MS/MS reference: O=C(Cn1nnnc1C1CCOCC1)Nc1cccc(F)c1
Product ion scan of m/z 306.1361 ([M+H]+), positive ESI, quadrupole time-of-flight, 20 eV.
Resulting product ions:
306.1366	999	C14H17FN5O2+
263.1195	414
166.0779	163
152.0507	126	C8H7FNO+
194.0723	105
124.0561	105	C7H7FN+
138.0351	91	C7H5FNO+
85.0649	84	C5H9O+
178.0783	69
195.0698	62
137.0508	56
191.0980	41
219.0928	40
110.0598	34
67.0542	32	C5H7+
206.0734	31
245.1082	28
206.0983	27
151.0674	25
112.0761	25
CCS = 171.9
